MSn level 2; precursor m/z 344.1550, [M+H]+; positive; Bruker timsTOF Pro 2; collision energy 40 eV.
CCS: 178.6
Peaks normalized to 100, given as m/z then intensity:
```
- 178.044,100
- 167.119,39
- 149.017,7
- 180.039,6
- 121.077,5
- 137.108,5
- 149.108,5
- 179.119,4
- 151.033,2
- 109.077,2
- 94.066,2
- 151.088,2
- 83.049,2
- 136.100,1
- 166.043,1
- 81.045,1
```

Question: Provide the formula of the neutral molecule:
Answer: C17H21N5OS
Question: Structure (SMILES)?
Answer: CCn1nccc1C1OCCC1CNc1ncnc2sc(C)cc12
